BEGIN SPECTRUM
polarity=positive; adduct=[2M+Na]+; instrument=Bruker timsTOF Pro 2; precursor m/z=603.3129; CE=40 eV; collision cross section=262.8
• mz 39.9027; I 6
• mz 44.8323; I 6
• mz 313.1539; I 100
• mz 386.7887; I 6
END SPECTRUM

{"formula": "C16H22N2O3", "precursor_ion": "C32H44N4NaO6+"}
